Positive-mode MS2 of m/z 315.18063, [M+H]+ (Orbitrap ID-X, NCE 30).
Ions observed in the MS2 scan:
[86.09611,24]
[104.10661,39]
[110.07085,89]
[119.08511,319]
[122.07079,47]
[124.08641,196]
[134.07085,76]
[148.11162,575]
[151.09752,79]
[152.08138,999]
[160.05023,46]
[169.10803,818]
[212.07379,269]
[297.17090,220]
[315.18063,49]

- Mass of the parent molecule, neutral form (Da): 314.1743
- Determine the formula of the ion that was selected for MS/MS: C17H23N4O2+
- Main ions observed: 297.17090 C17H21N4O+; 169.10803 C7H13N4O+; 152.08138 C7H10N3O+; 151.09752 C7H11N4+; 148.11162 C10H14N+; 124.08641 C6H10N3+; 119.08511 C9H11+; 110.07085 C5H8N3+
- Which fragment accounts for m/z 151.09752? C7H11N4+
- In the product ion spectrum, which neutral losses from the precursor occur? H2O (water) to 297.17090
- What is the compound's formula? C17H22N4O2
- Double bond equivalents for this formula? 9
- Moieties: amide; benzene ring
- Structure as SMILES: Cc1nc(C2COCC2NC(=O)Cc2ccc(C)c(C)c2)n[nH]1
- Can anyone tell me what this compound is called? rac-2-(3,4-dimethylphenyl)-N-[(3R,4R)-4-(5-methyl-1H-1,2,4-triazol-3-yl)oxolan-3-yl]acetamide
